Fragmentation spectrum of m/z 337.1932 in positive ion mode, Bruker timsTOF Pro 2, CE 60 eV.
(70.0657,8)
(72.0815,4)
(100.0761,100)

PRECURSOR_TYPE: [M+H]+. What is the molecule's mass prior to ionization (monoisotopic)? 336.1849. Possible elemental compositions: C11H25FN8OS (+0.9 ppm), C18H25FN2O3 (+3.0 ppm), C16H27F3N2S (+3.6 ppm), C14H24N8S (+4.3 ppm), C16H22F2N6 (-4.4 ppm); 33 CHNOPSFCl formulas within 10 ppm. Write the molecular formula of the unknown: C18H25FN2O3. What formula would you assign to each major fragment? 100.0761 C5H10NO+, 72.0815 C4H10N+, 70.0657 C4H8N+. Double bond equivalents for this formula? 7. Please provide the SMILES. O=C(CN1CCOCC1)N1CCC(O)(Cc2cccc(F)c2)CC1.
